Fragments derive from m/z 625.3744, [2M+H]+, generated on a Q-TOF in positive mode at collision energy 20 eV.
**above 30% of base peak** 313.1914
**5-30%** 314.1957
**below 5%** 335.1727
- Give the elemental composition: C19H24N2O2
